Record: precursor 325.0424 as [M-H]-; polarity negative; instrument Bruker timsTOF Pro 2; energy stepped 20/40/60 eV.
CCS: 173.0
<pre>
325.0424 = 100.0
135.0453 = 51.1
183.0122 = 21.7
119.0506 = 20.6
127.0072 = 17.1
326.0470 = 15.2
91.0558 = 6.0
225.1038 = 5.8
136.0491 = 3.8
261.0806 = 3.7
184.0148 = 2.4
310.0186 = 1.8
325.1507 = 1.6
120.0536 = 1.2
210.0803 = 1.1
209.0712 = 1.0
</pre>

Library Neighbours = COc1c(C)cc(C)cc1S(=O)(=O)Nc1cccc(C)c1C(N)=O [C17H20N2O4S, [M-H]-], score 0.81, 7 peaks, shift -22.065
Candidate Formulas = C9H18ClF3N2OS2 (-1.4 ppm), C14H15ClN2O3S (+1.5 ppm), C20H7FN2O2 (+1.6 ppm), C11H19Cl2F3OS (+3.4 ppm); 103 CHNOPSFCl formulas within 10 ppm
Formula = C14H15ClN2O3S
Precursor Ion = C14H14ClN2O3S-
Fragments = 183.0122 C8H7O3S-; 127.0072 C5H4ClN2-; 119.0506 C8H7O-
Smiles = COc1cc(S(=O)(=O)Nc2ccc(Cl)cn2)c(C)cc1C
